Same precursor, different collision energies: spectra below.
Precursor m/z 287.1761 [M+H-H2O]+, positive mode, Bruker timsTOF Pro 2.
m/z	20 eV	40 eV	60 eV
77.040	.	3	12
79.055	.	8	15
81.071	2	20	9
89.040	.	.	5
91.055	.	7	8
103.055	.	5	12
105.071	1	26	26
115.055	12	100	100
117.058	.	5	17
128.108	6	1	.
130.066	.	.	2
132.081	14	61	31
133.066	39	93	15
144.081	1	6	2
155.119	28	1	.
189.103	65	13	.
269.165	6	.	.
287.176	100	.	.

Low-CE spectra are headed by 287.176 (C17H23N2O2+); high-CE spectra are headed by 115.055 (C9H7+).
1. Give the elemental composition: C17H24N2O3
2. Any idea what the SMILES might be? C(NC(=O)CCC(C)C)C(=O)NC1c2ccccc2CC1O
